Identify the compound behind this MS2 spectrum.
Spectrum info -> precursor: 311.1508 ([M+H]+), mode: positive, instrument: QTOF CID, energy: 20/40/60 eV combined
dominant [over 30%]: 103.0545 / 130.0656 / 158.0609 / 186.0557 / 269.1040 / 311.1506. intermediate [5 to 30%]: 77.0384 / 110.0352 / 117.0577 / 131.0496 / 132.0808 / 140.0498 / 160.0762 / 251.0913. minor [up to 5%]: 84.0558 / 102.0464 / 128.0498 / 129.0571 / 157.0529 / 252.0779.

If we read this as [M+H]+, the neutral should be 311.1508 - 1.0073 = 310.1435 Da.
Considering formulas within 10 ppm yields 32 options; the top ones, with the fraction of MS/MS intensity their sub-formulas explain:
C10H18N10S -0.4 ppm, 70%
C8H20FN8O2P +1.4 ppm, 88%
C17H18N4O2 +1.8 ppm, 98%
C12H19ClN8 +4.5 ppm, 75%
We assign C17H18N4O2, which fits the MS/MS peaks best (+1.8 ppm; RDBE = 11).
Main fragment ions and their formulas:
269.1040 C14H13N4O2+, loss of propene (C3H6)
186.0557 C11H8NO2+, loss of C6H11N3
160.0762 C10H10NO+, loss of C7H9N3O
158.0609 C10H8NO+, loss of C7H11N3O
130.0656 C9H8N+, loss of C8H11N3O2
Substructure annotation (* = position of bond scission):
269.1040 *n1nccc1NC(=O)c1ccc(-c2ccco2)nc1C
186.0557 *C(=O)c1ccc(-c2ccco2)nc1C
160.0762 *c1ccc(-c2ccco2)nc1C
158.0609 *c1ccc(-c2ccco2)nc1C
Confirmed: c1ccc(-c2ccc(C(=O)Nc3ccnn3C(C)C)c(C)n2)o1 (C17H18N4O2).
